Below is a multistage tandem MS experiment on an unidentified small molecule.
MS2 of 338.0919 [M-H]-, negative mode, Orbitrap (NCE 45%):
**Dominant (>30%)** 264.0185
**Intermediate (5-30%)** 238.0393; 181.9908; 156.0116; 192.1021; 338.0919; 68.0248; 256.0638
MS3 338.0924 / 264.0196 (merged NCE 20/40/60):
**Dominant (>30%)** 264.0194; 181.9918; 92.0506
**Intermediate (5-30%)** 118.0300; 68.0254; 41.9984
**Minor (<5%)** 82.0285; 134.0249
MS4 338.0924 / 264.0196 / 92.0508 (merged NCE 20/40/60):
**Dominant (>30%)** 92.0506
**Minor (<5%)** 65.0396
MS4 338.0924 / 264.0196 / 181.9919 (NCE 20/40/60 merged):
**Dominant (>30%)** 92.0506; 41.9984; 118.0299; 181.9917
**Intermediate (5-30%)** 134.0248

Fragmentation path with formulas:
C13H16N5O4S-, minus C4H10O gives C9H6N5O3S-, minus C3N4O3S gives C6H6N-
C13H16N5O4S-, minus C4H10O gives C9H6N5O3S-, minus C2H2N4 gives C7H4NO3S-
FORMULA: C13H17N5O4S
SMILES: O=C(Nc1ccc(S(=O)(=O)Nn2cnnc2)cc1)OCCCC
